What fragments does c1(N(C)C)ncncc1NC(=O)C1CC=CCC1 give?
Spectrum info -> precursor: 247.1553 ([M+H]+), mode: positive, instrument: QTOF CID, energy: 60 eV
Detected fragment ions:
# strong, >30%
96.0561 [C4H6N3+]	123.0670 [C5H7N4+]	109.0641 [C7H9O+]	139.0983 [C6H11N4+]	95.0484 [C6H7O+]
# medium, 5-30%
79.0552 [C6H7+]	94.0406 [C4H4N3+]	81.0708 [C6H9+]	148.0503 [C7H6N3O+]	80.0378 [C4H4N2+]	77.0392 [C6H5+]	82.0530
Ion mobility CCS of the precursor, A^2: 158.2
